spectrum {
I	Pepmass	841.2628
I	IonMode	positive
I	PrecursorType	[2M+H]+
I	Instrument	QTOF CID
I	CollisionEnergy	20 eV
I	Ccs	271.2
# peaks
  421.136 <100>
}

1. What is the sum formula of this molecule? C24H18F2N2O3
